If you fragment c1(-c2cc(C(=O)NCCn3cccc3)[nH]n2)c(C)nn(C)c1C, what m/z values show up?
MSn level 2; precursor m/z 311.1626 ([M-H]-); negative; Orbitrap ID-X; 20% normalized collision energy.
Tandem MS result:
strong (>30%): 311.1626
medium (5-30%): 244.1199
weak (<5%): 66.0343 175.0984
